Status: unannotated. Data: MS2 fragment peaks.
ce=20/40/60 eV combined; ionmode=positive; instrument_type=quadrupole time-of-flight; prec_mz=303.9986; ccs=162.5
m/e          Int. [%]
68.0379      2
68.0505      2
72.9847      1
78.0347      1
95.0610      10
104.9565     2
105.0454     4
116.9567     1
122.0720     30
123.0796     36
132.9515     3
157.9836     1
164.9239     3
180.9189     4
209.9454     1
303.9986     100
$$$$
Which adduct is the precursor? [M+H]+
Based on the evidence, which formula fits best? C10H10ClN3O2S2
Any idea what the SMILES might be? O=S(=O)(c1sccc1Cl)N1CCCc2n[nH]cc21
